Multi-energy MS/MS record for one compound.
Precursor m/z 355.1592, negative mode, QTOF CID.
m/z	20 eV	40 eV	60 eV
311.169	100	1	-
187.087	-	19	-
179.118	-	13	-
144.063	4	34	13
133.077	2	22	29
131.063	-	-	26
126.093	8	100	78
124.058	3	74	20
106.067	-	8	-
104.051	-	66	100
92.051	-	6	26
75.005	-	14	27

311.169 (C15H21F2N4O-) is most intense at low collision energy but is overtaken by 104.051 (C7H6N-) at high collision energy.
The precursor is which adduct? [M-H]-. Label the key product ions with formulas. 311.169 C15H21F2N4O-; 126.093 C7H12NO-; 104.051 C7H6N-. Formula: C16H22F2N4O3. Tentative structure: CC1(C)CC(C(=O)N2CCC(n3nnc(C(=O)O)c3C(F)F)CC2)C1.
